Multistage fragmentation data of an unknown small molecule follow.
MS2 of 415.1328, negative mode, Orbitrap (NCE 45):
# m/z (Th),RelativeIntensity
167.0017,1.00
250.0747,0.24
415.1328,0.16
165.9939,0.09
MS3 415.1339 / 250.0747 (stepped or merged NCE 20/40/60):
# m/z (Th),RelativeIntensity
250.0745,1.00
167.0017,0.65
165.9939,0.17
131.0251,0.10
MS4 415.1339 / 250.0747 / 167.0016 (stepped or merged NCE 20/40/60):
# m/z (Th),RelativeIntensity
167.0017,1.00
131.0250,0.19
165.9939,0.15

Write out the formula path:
C21H21ClFN4O2-, minus C9H8FNO gives C12H13ClN3O-, minus C5H9N gives C7H4ClN2O-
1. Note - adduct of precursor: [M-H]-
2. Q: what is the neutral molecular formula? C21H22ClFN4O2
3. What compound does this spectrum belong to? Halopemide
4. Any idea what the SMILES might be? O=C(NCCN1CCC(n2c(=O)[nH]c3cc(Cl)ccc32)CC1)c1ccc(F)cc1
